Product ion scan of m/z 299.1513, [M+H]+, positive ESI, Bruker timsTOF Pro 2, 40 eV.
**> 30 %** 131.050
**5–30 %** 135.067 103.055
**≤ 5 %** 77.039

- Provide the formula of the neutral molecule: C16H18N4O2
- Can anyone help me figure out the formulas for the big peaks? 135.067 C6H7N4+, 131.050 C9H7O+, 103.055 C8H7+
- Diagnostic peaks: 77.039 = phenyl
- RDBE: 10
- SMILES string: O(C)C1CC(c2ncn[nH]2)N(Cc2coc3ccccc23)C1
- Common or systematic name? 5-[(2S,4R)-1-[(1-benzofuran-3-yl)methyl]-4-methoxypyrrolidin-2-yl]-1H-1,2,4-triazole
